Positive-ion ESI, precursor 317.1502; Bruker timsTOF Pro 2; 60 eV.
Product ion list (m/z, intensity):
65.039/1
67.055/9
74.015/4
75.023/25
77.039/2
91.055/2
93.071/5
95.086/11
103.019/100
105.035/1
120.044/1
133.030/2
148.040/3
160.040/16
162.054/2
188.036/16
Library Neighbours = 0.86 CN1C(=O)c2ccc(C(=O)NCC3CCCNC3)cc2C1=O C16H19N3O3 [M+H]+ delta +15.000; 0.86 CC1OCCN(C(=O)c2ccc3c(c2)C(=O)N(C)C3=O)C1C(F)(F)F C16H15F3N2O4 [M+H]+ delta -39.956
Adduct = [M+H]+
Formula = C17H20N2O4
Diagnostic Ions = 77.039 = phenyl
Smiles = CN1C(=O)c2ccc(C(=O)NCC3CCCCC3O)cc2C1=O
